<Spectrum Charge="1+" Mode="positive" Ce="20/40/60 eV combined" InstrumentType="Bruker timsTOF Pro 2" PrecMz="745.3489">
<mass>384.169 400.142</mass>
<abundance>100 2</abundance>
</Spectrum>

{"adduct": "[2M+Na]+", "neutral_mass": "361.1790", "formula": "C22H23N3O2", "precursor_ion": "C44H46N6NaO4+"}
